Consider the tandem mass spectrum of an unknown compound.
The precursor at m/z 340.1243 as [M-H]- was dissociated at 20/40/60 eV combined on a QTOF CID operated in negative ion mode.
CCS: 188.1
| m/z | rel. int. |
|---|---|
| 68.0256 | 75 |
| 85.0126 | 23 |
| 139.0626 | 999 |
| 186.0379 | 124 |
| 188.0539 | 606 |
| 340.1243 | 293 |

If [M-H]- is correct, the neutral compound is 340.1243 + 1.0073 = 341.1316 Da.
formula_candidates=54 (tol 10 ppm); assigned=C17H19N5OS; error=+1.6 ppm; rdbe=11
The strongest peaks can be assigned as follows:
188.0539 C11H10NS-, loss of C6H8N4O
186.0379 C11H8NS-, loss of C6H10N4O
139.0626 C5H7N4O-, loss of C12H11NS
68.0256 C2H2N3-, loss of C15H16N2OS
Which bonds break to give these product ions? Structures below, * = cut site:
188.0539 *Cc1nc(-c2ccccc2)c(C)s1
186.0379 *Cc1nc(-c2ccccc2)c(C)s1
139.0626 *NC(=O)C(C)n1cncn1
68.0256 *n1cncn1
Pretty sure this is N-[2-(5-methyl-4-phenyl-1,3-thiazol-2-yl)ethyl]-2-(1H-1,2,4-triazol-1-yl)propanamide, C17H19N5OS, SMILES Cc1sc(CCNC(=O)C(C)n2cncn2)nc1-c1ccccc1.
